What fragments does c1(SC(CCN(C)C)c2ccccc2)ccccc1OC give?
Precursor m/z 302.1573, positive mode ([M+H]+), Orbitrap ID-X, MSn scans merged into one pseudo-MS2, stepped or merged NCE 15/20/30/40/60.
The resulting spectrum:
m/z | 58.065 | 302.158 | 117.070 | 137.005 | 138.013 | 153.037 | 115.054 | 62.018 | 91.054 | 162.127
intensity | 999 | 74 | 68 | 53 | 48 | 46 | 32 | 31 | 31 | 25
